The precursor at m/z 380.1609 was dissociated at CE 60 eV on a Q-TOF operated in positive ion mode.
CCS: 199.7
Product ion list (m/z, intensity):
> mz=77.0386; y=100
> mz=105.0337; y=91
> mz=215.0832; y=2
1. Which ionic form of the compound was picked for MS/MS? [M+H]+
2. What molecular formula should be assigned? C21H21N3O4
3. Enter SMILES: Cn1c(=O)oc2ccc(NC(=O)C3CCN(C(=O)c4ccccc4)CC3)cc21
